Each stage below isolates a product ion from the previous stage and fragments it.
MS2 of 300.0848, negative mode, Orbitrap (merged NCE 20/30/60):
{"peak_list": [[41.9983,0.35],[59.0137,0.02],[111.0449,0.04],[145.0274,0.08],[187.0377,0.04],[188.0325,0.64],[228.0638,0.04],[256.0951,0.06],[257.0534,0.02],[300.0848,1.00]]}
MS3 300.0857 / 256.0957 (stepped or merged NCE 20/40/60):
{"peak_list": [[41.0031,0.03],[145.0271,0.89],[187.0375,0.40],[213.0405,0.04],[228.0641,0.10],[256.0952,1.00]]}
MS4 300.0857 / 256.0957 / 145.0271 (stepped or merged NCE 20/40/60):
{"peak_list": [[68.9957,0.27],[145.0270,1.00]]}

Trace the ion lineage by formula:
C14H13F3NO3-, minus CO2 gives C13H13F3NO-, minus C6H9NO gives C7H4F3-
Adduct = [M-H]-
Formula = C14H14F3NO3
Smiles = O=C(O)CC1(NC(=O)c2cccc(C(F)(F)F)c2)CCC1
